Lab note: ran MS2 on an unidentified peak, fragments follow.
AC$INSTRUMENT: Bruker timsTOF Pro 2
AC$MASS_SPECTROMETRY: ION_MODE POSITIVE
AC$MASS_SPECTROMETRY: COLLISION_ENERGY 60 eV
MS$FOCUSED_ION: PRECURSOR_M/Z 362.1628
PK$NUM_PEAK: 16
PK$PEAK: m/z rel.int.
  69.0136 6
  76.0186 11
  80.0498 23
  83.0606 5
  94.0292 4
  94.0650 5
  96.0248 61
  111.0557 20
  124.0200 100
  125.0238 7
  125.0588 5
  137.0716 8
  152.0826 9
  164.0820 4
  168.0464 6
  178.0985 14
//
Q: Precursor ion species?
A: [M+H]+
Q: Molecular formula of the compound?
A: C17H20FN5O3
Q: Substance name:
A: 3-({[4-(3-fluoropyridine-4-carbonyl)morpholin-2-yl]methyl}(methyl)amino)-1-methyl-1,2-dihydropyrazin-2-one
Q: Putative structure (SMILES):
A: CN(CC1CN(C(=O)c2ccncc2F)CCO1)c1nccn(C)c1=O
